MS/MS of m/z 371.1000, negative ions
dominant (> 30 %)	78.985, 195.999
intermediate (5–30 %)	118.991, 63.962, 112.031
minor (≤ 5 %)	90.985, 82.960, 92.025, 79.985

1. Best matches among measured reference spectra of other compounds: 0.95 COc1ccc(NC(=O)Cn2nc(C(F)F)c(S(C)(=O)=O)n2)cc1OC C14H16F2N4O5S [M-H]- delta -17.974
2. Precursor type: [M-H]-
3. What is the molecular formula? C15H18F2N4O3S
4. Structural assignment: Cc1ccc(NC(=O)C(C)n2nc(C(F)F)c(S(C)(=O)=O)n2)c(C)c1
5. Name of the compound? 2-[4-(difluoromethyl)-5-methanesulfonyl-2H-1,2,3-triazol-2-yl]-N-(2,4-dimethylphenyl)propanamide
6. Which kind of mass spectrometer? Bruker timsTOF Pro 2
7. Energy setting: 60 eV
8. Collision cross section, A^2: 194.4
